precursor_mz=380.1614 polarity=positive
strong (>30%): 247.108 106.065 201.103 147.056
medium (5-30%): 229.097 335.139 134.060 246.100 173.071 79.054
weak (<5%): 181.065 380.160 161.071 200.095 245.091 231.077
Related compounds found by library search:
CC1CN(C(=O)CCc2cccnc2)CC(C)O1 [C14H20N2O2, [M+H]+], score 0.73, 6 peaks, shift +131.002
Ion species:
[M+H]+
Formulas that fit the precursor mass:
C10H26FN5O7S (+1.1 ppm), C21H21N3O4 (+2.4 ppm), C19H26FN3S2 (-2.9 ppm), C15H23F2N3O6 (-3.6 ppm); 92 CHNOPSFCl formulas within 10 ppm
MolecularFormula:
C21H21N3O4
Determine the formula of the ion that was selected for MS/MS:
C21H22N3O4+
Which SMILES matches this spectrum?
NC(=O)C(OC(=O)C1CCN(c2nc3ccccc3o2)CC1)c1ccccc1
Instrument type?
Bruker timsTOF Pro 2
Energy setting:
40 eV
Collision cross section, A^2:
185.8
